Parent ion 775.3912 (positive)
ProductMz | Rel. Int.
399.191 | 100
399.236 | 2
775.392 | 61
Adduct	[2M+Na]+
Neutral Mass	376.2012
Formula	C21H24N6O
Precursor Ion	C42H48N12NaO2+
Instrument	Bruker timsTOF Pro 2
Collision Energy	20 eV
Ccs	276.4
